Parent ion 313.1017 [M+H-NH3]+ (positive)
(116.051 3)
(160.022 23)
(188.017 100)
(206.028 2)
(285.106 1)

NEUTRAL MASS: 329.1198
CANDIDATE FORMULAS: C14H17F6NO (-1.4 ppm), C17H19N3O2S (+3.6 ppm), C19H17F2NO2 (-5.4 ppm), C14H17F2N3O4 (+6.9 ppm), C11H24NO8P (-9.1 ppm); 51 CHNOPSFCl formulas within 10 ppm
FORMULA: C17H19N3O2S
FRAGMENTS: 188.017 C10H6NOS+; 160.022 C9H6NS+
SMILES: NC(=O)C1(NC(=O)c2csc(-c3ccccc3)n2)CCCCC1
INSTRUMENT: Bruker timsTOF Pro 2
COLLISION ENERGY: 40 eV
CCS: 177.5
